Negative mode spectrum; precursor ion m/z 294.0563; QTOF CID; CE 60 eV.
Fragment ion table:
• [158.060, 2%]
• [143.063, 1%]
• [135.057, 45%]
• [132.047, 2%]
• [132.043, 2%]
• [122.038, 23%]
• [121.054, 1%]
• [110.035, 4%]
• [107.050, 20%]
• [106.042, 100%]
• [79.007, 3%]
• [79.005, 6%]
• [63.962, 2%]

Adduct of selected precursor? [M-H]-
PRECURSOR_FORMULA: C12H12N3O4S-
Neutral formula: C12H13N3O4S
Please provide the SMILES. c1(S(=O)(=O)Nc2ccc(O)nn2)ccc(OC)c(C)c1
